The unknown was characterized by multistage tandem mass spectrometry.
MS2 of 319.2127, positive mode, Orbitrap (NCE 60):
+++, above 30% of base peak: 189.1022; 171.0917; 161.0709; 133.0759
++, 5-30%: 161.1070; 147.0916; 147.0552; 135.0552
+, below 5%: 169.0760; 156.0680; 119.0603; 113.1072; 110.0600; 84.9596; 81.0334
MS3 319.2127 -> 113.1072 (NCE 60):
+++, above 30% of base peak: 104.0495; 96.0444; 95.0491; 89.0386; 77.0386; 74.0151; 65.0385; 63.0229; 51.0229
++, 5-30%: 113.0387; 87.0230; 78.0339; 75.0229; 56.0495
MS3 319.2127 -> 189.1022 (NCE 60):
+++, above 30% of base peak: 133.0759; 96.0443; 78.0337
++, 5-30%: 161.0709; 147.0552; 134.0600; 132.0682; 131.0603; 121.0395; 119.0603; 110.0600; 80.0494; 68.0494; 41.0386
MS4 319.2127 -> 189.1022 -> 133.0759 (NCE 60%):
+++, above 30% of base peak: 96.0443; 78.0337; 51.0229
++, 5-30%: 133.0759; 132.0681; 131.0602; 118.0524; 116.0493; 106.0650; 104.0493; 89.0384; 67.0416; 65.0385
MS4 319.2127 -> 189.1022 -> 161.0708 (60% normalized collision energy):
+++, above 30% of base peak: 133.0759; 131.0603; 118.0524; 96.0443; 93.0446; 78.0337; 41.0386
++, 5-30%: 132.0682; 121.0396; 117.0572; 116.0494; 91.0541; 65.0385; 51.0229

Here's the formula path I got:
C17H27N4O2+ -(C11H14N2O2)-> C6H13N2+
C17H27N4O2+ -(C6H14N2O)-> C11H13N2O+ -(C3H4O)-> C8H9N2+
C17H27N4O2+ -(C6H14N2O)-> C11H13N2O+ -(C2H4)-> C9H9N2O+
- Precursor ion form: [M+H]+
- Give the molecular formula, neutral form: C17H26N4O2
- Best-matching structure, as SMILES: O=C(c1cccnc1N1CCCCC1)N1CCN(CCO)CC1
